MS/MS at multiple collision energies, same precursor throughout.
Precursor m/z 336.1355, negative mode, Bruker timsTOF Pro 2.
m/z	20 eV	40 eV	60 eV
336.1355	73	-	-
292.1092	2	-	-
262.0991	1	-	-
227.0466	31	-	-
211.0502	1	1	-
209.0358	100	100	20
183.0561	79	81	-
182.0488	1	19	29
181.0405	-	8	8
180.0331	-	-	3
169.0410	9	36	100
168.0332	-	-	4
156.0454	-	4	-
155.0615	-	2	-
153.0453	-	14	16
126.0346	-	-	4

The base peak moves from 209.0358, C12H5N2O2-, at the lowest energy to 169.0410, C10H5N2O-, at the highest.
- Which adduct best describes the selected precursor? [M-H]-
- For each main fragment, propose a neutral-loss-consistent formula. 209.0358 C12H5N2O2-; 183.0561 C11H7N2O-; 182.0488 C11H6N2O-; 169.0410 C10H5N2O-; 153.0453 C10H5N2-
- Top-ranked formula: C19H19N3O3
- Output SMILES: N#Cc1cn(CC(=O)N2CCOCC2C2CC2)c2ccccc2c1=O
